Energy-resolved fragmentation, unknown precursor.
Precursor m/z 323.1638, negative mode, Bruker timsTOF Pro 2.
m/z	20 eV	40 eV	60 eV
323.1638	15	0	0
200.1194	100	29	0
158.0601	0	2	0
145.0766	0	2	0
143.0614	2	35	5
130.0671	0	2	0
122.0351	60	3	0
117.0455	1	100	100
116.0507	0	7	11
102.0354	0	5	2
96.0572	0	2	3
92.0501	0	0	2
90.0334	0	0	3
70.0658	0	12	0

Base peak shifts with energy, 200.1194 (C12H14N3-) first, then 117.0455 (C7H5N2-) at the top of the ramp.
Ion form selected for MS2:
[M-H]-
Annotated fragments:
200.1194 C12H14N3-; 143.0614 C9H7N2-; 122.0351 C5H4N3O-; 117.0455 C7H5N2-; 116.0507 C8H6N-; 70.0658 C4H8N-
Molecular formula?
C17H20N6O
What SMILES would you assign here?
N#Cc1ccccc1N1CCCN(C(=O)NCc2cc[nH]n2)CC1
